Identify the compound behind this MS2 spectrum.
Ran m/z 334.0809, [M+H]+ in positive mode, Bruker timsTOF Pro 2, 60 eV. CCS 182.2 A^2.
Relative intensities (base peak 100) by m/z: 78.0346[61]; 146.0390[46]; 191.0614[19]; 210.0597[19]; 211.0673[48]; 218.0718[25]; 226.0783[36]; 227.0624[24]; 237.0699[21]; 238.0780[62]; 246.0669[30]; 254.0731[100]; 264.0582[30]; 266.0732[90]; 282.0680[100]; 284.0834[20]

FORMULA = C16H10F3N3O2
SMILES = O=c1[nH]c(C=Cc2ccc(OC(F)F)c(F)c2)nc2cnccc12
